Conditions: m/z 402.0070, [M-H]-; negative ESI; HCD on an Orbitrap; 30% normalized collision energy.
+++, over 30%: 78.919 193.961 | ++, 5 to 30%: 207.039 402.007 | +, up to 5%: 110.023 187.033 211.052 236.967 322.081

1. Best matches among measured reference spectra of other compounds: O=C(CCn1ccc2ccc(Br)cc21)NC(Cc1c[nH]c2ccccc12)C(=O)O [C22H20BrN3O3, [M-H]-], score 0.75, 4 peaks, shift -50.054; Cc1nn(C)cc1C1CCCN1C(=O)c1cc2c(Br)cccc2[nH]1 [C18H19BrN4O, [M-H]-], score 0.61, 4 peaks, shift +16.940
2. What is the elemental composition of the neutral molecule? C15H13BrF3N3O2
3. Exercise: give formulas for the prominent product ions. 207.039 C7H6F3N2O2-; 193.961 C8H5BrN-; 78.919 Br-
4. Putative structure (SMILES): O=C(NC1CCN(CC(F)(F)F)C1=O)c1[nH]c2ccccc2c1Br
